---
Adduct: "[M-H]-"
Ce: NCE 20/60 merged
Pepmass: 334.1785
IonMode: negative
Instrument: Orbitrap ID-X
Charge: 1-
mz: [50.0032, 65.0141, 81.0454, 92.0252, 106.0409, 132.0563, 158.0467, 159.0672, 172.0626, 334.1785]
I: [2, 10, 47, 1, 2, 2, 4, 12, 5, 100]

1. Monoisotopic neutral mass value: 335.1858
2. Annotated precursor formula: C18H20N7-
3. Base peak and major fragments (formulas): 172.0626 C8H6N5-, 159.0672 C8H7N4-, 158.0467 C7H4N5-, 81.0454 C4H5N2-, 65.0141 C3HN2-
4. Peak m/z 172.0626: C8H6N5-
5. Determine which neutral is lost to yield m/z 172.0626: C10H14N2
6. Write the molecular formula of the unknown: C18H21N7
7. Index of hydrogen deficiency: 12
8. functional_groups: aniline nitrogen; pyridine; pyrrolidine; imidazole; pyrimidine
9. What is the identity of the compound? 6-(2-methyl-1H-imidazol-1-yl)-N-{[2-(pyrrolidin-1-yl)pyridin-4-yl]methyl}pyrimidin-4-amine
10. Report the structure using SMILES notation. c1cnc(C)n1-c1cc(NCc2ccnc(N3CCCC3)c2)ncn1
